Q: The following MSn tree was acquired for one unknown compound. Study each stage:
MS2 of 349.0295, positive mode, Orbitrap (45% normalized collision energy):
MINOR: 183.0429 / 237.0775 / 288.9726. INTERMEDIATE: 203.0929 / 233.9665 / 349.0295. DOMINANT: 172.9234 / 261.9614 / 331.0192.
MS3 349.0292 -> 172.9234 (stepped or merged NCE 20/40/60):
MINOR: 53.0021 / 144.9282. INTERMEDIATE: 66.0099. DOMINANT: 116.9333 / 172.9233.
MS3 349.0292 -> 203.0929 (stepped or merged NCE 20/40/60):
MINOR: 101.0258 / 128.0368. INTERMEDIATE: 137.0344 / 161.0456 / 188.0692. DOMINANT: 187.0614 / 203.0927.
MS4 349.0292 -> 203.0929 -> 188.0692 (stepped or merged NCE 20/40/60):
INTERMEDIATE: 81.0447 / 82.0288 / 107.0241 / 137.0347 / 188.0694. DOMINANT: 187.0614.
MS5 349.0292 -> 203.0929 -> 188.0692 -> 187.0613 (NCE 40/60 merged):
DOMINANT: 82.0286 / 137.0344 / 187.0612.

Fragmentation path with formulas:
C14H14BrN4O2+ -(C9H12N4)-> C5H2BrO2+
C14H14BrN4O2+ -(C4H3BrO)-> C10H11N4O+ -(CH3)-> C9H8N4O+ -(H)-> C9H7N4O+
Give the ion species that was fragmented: [M+H]+. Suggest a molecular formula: C14H13BrN4O2. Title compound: 5-BROMO-N-[2-(PROPAN-2-YL)-[1,2,4]TRIAZOLO[1,5-A]PYRIDIN-8-YL]FURAN-2-CARBOXAMIDE. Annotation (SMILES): CC(C)c1nc2c(NC(=O)c3ccc(Br)o3)cccn2n1.
